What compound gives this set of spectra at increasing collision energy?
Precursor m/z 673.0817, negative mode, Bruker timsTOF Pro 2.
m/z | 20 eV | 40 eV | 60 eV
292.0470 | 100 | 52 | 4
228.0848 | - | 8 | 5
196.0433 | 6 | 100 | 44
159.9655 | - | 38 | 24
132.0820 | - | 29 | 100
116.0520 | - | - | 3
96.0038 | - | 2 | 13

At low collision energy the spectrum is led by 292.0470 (C14H14NO2S2-); at high energy, 132.0820 (C9H10N-) takes over.
Question: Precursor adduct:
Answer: [2M-H]-
Question: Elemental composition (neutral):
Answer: C15H15NO4S2
Question: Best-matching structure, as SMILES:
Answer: CC1Cc2ccccc2N1S(=O)(=O)c1ccc(CC(=O)O)s1
Question: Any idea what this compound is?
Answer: 2-{5-[(2-methyl-2,3-dihydro-1H-indol-1-yl)sulfonyl]thiophen-2-yl}acetic acid
